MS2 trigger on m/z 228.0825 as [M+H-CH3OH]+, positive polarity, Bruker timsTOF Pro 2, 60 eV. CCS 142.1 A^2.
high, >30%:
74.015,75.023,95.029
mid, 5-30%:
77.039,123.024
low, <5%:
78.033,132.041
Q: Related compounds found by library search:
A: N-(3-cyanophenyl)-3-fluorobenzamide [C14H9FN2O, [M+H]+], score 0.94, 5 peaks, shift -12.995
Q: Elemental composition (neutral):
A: C15H14FNO2
Q: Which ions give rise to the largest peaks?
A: 123.024 C7H4FO+, 95.029 C6H4F+, 77.039 C6H5+, 75.023 C6H3+, 74.015 C6H2+
Q: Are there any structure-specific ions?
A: 77.039 = phenyl
Q: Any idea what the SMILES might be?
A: c1ccc(C(=O)Nc2ccc(COC)cc2)c(F)c1
